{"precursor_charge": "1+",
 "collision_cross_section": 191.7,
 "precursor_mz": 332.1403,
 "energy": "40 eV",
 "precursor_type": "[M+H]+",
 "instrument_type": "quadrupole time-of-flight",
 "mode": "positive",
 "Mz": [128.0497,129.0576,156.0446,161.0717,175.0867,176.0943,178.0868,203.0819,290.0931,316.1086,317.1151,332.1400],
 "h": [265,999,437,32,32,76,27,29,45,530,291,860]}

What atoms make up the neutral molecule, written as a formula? C20H17N3O2. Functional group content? amide, benzene ring, pyridine. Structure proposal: CC(C)c1nc2cc(NC(=O)c3cccc4ncccc34)ccc2o1. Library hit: N-[2-(propan-2-yl)-1,3-benzoxazol-5-yl]quinoline-5-carboxamide.
